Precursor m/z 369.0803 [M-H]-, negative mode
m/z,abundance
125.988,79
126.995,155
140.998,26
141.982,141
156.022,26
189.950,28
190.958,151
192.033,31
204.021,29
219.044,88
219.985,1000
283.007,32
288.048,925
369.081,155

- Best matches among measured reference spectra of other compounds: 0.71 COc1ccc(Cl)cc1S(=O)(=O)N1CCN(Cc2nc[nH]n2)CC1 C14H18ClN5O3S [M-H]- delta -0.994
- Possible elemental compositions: C12H17ClF6N2O2 (-1.9 ppm), C15H19ClN4O3S (+2.5 ppm), C18H15ClF4N2 (+4.3 ppm), C14H23ClO7S (+6.1 ppm), C15H24ClFO3S2 (+9.8 ppm); 155 CHNOPSFCl formulas within 10 ppm
- Empirical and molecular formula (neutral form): C15H19ClN4O3S
- Which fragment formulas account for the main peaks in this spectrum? 288.048 C12H15ClNO3S-; 219.985 C7H7ClNO3S-; 126.995 C6H4ClO-
- Resolved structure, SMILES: CN(Cc1nnc[nH]1)S(=O)(=O)c1cc(Cl)ccc1OCCC1CC1
- Which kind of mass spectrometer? Bruker timsTOF Pro 2
- Energy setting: stepped 20/40/60 eV
- Collision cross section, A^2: 179.6
